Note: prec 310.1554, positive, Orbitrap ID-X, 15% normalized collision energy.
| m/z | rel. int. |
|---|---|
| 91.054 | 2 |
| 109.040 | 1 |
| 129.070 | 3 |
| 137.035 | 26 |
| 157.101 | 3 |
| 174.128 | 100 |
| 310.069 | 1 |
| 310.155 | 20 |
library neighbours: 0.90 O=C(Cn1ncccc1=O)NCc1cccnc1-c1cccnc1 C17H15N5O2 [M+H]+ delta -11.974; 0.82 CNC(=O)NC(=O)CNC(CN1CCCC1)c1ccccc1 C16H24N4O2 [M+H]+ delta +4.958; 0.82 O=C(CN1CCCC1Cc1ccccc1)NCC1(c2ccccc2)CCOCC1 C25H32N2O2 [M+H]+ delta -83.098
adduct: [M+H]+
neutral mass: 309.1477
formula: C18H19N3O2
smiles: c1(C2CC3(C2)CN(C(=O)Cn2ncccc2=O)C3)ccccc1
